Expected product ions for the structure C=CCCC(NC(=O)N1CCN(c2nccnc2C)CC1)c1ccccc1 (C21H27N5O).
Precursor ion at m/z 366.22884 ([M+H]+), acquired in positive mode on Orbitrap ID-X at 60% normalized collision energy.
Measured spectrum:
# major [30-100%]
91.05385 [C7H7+] / 136.08658 [C7H10N3+]
# moderate [5-30%]
67.05389 [C5H7+] / 93.04440 [C5H5N2+] / 95.06005 [C5H7N2+] / 96.06788 [C5H8N2+] / 109.07566 [C6H9N2+] / 179.12875 [C9H15N4+]
